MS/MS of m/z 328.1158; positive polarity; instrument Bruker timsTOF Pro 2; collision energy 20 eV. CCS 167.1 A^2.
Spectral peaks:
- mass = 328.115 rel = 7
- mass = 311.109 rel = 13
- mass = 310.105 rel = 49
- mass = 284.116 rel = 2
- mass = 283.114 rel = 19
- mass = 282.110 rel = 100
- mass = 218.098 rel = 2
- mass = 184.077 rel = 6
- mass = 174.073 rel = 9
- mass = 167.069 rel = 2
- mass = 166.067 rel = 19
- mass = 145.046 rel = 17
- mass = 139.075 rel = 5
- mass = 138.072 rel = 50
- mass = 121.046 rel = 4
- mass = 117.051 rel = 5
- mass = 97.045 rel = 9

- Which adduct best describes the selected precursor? [M+H]+
- Formula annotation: C16H16F3NO3
- Suggested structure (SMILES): O=C(NCC(C(=O)O)c1ccc(F)cc1)C1CC2(C1)CC2(F)F
